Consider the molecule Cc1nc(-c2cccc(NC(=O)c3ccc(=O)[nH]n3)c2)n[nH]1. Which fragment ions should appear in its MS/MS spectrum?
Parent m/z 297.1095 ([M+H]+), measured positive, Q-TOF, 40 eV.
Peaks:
[
201.0776 / 100
175.0983 / 63
158.0720 / 12
145.0403 / 6
123.0194 / 23
95.0248 / 18
]
Ion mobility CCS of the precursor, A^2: 176.8
